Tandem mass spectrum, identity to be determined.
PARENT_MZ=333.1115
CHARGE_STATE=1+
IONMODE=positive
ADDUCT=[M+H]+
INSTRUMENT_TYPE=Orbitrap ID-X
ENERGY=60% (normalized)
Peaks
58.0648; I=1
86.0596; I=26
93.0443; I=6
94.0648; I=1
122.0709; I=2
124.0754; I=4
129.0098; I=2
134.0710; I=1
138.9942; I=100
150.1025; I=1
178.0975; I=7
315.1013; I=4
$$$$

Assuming [M+H]+, what neutral mass results? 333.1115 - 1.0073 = 332.1042 Da.
Mass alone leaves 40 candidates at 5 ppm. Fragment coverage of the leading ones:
C16H17ClN4O2 +0.7 ppm, 100%
C11H14F2N6O4 -0.7 ppm, 100%
C15H17N4O3P +1.2 ppm, 100%
C14H13FN6O3 +2.7 ppm, 100%
The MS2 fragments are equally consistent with C16H17ClN4O2 and with C11H14F2N6O4; C16H17ClN4O2 is the formula (+0.7 ppm, RDBE 10).
Fragment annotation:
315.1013 C16H16ClN4O+, loss of water (H2O)
178.0975 C9H12N3O+, loss of C7H6ClNO
138.9942 C7H4ClO+, loss of C9H14N4O
93.0443 C5H5N2+, loss of C11H13ClN2O2
86.0596 C4H8NO+, loss of C12H10ClN3O
This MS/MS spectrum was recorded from O=C(NCc1nccc(N2CCOCC2)n1)c1ccccc1Cl, which has the formula C16H17ClN4O2.
